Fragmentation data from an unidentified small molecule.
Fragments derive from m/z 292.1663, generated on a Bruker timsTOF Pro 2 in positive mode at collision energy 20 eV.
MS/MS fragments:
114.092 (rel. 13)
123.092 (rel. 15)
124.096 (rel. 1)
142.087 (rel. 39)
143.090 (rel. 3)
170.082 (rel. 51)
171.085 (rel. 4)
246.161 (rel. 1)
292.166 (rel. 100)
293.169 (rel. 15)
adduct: [M+H]+
formula: C15H21N3O3
smiles: N1(CC(=O)Nc2ccc(C)nc2C)CCCCC(O)C1=O
